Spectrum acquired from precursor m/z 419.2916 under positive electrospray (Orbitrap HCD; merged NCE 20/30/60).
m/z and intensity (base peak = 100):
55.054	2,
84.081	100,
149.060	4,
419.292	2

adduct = [M+H]+
neutral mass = 418.2832
formula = C24H38N2O4
precursor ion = C24H39N2O4+
class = Benzo-1,4-dioxanes
groups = amide, alcohol, tertiary amine, benzene ring, pyrrolidine, long alkyl chain
smiles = CCCCCCCCC(=O)NC(CN1CCCC1)C(O)c1ccc2c(c1)OCCO2
